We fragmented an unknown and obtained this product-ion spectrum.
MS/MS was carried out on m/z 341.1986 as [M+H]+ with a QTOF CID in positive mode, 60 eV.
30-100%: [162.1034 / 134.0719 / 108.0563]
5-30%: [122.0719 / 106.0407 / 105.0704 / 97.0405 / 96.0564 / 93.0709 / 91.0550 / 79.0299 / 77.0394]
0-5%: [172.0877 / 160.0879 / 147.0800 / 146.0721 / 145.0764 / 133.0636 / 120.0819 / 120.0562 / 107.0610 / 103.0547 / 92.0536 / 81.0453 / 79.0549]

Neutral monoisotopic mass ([M+H]+): 341.1986 - 1.0073 = 340.1913 Da
35 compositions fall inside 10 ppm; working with C19H24N4O2 (+4.1 ppm; RDBE 10).
Explained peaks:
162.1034 C9H12N3+, loss of C10H13NO2
134.0719 C7H8N3+, loss of C12H17NO2
122.0719 C6H8N3+, loss of C13H17NO2
108.0563 C5H6N3+, loss of C14H19NO2
105.0704 C8H9+, loss of C11H16N4O2
93.0709 C7H9+, loss of C12H16N4O2
91.0550 C7H7+, loss of C12H18N4O2; benzyl/tropylium
79.0299 C4H3N2+, loss of C15H22N2O2
77.0394 C6H5+, loss of C13H20N4O2; phenyl
Structural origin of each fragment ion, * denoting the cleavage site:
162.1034 *C1CCCN(c2ncccn2)C1
105.0704 *Cc1ccccc1C*
79.0299 *c1ncccn1
77.0394 *c1ccccc1*
The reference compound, C(OC)c1ccccc1CNC(=O)C1CCCN(c2ncccn2)C1, has the formula C19H24N4O2.
